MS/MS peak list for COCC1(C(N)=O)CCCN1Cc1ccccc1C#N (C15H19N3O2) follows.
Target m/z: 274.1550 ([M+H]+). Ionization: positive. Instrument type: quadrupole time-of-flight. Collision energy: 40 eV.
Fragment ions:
mz,intensity,formula
89.0390,7,C7H5+
98.0606,7,C5H8NO+
113.0841,8,C6H11NO+
116.0498,100,C8H6N+
169.0773,8,C11H9N2+
180.0817,5,C13H10N+
197.1082,15,C13H13N2+
229.1341,12,C14H17N2O+
